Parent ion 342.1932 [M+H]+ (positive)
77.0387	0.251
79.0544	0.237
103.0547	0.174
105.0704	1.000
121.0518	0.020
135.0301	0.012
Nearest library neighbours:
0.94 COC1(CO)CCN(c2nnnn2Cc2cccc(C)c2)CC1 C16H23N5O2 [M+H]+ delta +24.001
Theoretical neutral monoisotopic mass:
341.1852
Possible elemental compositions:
C12H29Cl2N7 (-0.7 ppm), C18H23N5O2 (+2.2 ppm), C18H31NOS2 (+3.6 ppm), C12H25F2N5O4 (-4.5 ppm); 32 CHNOPSFCl formulas within 10 ppm
Candidate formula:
C18H23N5O2
Formula, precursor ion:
C18H24N5O2+
Substructures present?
alcohol; nitrile; urea; benzene ring; pyrazole
Best-matching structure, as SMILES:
Cc1ccc(CN(CCO)C(=O)Nc2nn(C(C)C)cc2C#N)cc1
Which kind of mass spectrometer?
Bruker timsTOF Pro 2
Energy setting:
60 eV
CCS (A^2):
187.9
